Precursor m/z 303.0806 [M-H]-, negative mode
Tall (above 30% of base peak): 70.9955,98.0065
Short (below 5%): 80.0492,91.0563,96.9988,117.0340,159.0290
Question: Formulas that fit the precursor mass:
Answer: C15H16N2O3S (-0.9 ppm), C10H17ClN6OS (+1.9 ppm), C12H23ClF2S2 (-6.2 ppm), C9H14FN6O3P (+9.8 ppm); 58 CHNOPSFCl formulas within 10 ppm
Question: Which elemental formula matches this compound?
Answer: C15H16N2O3S
Question: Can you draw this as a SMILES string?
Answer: Cc1ncsc1C(=O)N(CCc1ccccc1)CC(=O)O
Question: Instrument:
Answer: Bruker timsTOF Pro 2
Question: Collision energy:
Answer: 60 eV
Question: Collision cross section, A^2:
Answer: 184.7
